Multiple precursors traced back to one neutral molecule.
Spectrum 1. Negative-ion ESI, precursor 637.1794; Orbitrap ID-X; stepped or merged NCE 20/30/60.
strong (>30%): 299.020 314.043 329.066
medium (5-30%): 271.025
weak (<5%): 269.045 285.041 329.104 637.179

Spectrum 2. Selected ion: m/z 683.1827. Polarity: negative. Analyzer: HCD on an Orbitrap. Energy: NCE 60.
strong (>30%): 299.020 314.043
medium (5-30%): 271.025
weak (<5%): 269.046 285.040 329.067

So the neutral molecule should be 638.1867 from 637.1794 as [M-H]-, 638.1845 from 683.1827 as [M+HCOO]-.
formula	C29H34O16
fragments	from the [M+HCOO]- precursor, 329.067 C17H13O7-; 314.043 C16H10O7-; 299.020 C15H7O7-; 271.025 C14H7O6-
class	Phenylpropanoids and polyketides / Flavonoids
smiles	COc1cc(O)c2c(=O)c(OC3OC(COC4OC(C)C(O)C(O)C4O)C(O)C(O)C3O)c(-c3ccc(OC)c(O)c3)oc2c1
name	Ombuoside
